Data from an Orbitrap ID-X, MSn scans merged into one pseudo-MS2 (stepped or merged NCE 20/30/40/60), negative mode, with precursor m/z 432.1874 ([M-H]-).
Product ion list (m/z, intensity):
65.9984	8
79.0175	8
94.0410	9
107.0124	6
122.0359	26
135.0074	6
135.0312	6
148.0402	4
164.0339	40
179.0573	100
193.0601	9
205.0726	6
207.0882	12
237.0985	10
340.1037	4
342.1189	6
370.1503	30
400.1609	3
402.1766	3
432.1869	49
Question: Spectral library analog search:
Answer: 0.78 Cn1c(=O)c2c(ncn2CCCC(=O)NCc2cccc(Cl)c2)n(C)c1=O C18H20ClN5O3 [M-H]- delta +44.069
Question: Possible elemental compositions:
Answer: C29H24FN3 (-1.7 ppm), C17H37Cl2N3O3S (+3.3 ppm), C20H27N5O6 (-3.4 ppm); 61 CHNOPSFCl formulas within 5 ppm
Question: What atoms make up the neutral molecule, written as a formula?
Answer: C20H27N5O6
Question: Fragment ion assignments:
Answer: 370.1503 C18H20N5O4-; 207.0882 C9H11N4O2-; 179.0573 C7H7N4O2-
Question: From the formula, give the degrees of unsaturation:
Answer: 10
Question: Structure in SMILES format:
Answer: COc1cc(C(CO)Nc2nc3c(c(=O)n(C)c(=O)n3C)n2CCOC)ccc1OC
Question: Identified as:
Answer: Sdz mks 492
